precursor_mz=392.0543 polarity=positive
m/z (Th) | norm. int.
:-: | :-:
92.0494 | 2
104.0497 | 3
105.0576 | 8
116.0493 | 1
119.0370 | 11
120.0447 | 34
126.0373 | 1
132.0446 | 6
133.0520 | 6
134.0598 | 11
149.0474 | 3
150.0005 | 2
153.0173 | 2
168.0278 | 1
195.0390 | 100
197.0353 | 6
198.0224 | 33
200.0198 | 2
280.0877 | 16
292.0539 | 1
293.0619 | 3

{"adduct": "[M+H]+", "neutral_mass": "391.0461", "candidate_formulas": "C17H14FN3O3S2 (+2.5 ppm), C11H16F2NO10P (-2.5 ppm), C10H15ClN9O2PS (-6.5 ppm); 189 CHNOPSFCl formulas within 10 ppm", "formula": "C17H14FN3O3S2", "fragments": "198.0224 C8H8NO3S+, 195.0390 C9H8FN2S+, 120.0447 C7H6NO+, 119.0370 C7H5NO+", "smiles": "CS(=O)(=O)Nc1ccccc1C(=O)Nc1nc(-c2ccccc2F)cs1", "instrument": "Bruker timsTOF Pro 2", "collision_energy": "40 eV", "ccs": "183.2"}
